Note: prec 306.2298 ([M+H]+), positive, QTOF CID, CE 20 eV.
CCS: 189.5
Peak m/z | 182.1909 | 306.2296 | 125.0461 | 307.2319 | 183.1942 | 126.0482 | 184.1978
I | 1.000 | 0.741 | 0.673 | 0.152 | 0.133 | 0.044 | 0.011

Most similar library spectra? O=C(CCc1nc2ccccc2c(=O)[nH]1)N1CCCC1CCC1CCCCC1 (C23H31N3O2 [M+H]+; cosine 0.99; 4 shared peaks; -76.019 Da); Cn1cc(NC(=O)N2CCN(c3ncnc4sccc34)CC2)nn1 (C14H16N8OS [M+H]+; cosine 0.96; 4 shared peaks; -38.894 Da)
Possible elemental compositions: C13H28FN5O2 (-0.6 ppm), C14H32N3O2P (-2.3 ppm), C16H27N5O (+3.2 ppm), C15H31NO5 (+7.5 ppm), C13H31N5OS (-7.9 ppm); 7 CHNOPSFCl formulas within 10 ppm
Formula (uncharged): C16H27N5O
For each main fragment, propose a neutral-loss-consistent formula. 182.1909 C12H24N+, 125.0461 C4H5N4O+
Identify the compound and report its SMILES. Cn1nncc1NC(=O)N1CCC(CC2CCCCC2)CC1
Identity: 4-(cyclohexylmethyl)-N-(1-methyl-1H-1,2,3-triazol-5-yl)piperidine-1-carboxamide
